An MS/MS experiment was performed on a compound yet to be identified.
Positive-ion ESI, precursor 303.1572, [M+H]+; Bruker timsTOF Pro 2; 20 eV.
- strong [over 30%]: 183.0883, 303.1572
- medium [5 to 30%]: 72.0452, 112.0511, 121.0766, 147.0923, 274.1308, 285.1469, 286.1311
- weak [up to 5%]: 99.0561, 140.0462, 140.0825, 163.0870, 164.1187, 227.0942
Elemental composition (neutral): C14H18N6O2
Resolved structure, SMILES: Cn1cnn(CC(=O)N2CCNCC2c2ccncc2)c1=O
Name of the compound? 4-methyl-1-{2-oxo-2-[2-(pyridin-4-yl)piperazin-1-yl]ethyl}-4,5-dihydro-1H-1,2,4-triazol-5-one
